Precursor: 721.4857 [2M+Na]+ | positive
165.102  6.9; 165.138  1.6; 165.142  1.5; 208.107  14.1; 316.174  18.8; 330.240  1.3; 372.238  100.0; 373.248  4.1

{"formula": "C18H31N5O2", "precursor_ion": "C36H62N10NaO4+", "fragments": "372.238 C18H31N5NaO2+; 316.174 C14H23N5NaO2+; 165.102 C9H13N2O+", "smiles": "N1(C(=O)NC(C)c2cn(C(C)(C)C)nc2C)CCCC(C(=O)NC)C1", "instrument": "Bruker timsTOF Pro 2", "collision_energy": "60 eV", "ccs": "268.8"}
